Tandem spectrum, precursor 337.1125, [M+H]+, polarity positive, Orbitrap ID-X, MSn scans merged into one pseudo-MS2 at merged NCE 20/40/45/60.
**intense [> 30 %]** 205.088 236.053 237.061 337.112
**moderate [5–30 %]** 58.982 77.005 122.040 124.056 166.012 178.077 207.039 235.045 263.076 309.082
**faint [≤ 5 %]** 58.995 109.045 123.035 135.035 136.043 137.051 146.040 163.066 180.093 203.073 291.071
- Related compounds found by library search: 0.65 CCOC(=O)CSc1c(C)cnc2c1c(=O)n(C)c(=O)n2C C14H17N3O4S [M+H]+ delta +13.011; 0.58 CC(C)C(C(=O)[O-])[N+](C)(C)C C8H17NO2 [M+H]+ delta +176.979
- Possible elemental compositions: C15H17FN4O2S (-1.2 ppm), C10H12N10O4 (+2.8 ppm), C10H20F3N2O5P (-2.9 ppm), C17H21ClN2OS (-3.2 ppm), C14H24O5S2 (-3.8 ppm); 39 CHNOPSFCl formulas within 5 ppm
- Formula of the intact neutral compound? C15H17FN4O2S
- Ion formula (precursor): C15H18FN4O2S+
- Is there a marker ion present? 109.045 = fluorobenzyl
- Groups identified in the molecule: ester; aniline nitrogen; thioether; benzene ring; aryl fluoride
- Structure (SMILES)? n1nc2n(c1SC(C)C(=O)OCC)CCN2c1ccc(F)cc1
